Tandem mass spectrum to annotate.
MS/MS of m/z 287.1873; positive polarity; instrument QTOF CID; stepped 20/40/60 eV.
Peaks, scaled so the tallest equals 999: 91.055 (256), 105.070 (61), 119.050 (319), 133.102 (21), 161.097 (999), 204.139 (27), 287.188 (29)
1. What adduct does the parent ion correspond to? [M+H]+
2. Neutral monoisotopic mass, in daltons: 286.1794
3. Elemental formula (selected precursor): C16H23N4O+
4. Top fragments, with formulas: 161.097 C11H13O+; 119.050 C8H7O+; 105.070 C8H9+; 91.055 C7H7+
5. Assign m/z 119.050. C8H7O+
6. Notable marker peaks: 91.055 = benzyl/tropylium
7. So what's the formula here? C16H22N4O
8. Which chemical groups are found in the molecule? tertiary amine; benzene ring
9. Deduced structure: c1cc(CN(C)Cc2ncnn2C)c2c(c1)CC(C)(C)O2
